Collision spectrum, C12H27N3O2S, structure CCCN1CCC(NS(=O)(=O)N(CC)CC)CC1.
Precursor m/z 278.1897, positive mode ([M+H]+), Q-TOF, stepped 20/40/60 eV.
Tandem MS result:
278.1904 40 C12H28N3O2S+
205.1020 999 C8H17N2O2S+
163.0543 30 C5H11N2O2S+
141.1392 47 C8H17N2+
126.1284 128 C8H16N+
124.1127 37 C8H14N+
113.1079 193 C6H13N2+
98.0970 41 C6H12N+
